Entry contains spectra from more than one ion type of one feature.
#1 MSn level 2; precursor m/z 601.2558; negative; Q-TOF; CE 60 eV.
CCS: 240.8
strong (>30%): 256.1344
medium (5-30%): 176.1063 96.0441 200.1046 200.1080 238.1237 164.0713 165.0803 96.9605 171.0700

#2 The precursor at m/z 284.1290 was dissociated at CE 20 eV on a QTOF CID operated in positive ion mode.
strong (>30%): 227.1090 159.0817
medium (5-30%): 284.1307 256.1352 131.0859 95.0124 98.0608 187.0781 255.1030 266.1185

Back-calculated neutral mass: 301.1315 from 601.2558 as [2M-H]-; 301.1323 from 284.1290 as [M+H-H2O]+.
Q: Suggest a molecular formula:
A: C17H19NO4
Q: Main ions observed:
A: from the [2M-H]- precursor, 256.1344 C16H18NO2-; 238.1237 C16H16NO-; 176.1063 C11H14NO-; 164.0713 C9H10NO2-; 96.0441 C5H6NO-
Q: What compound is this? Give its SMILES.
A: c1ccccc1CC(C)(C)C(=O)NCc1ccc(C(=O)O)o1
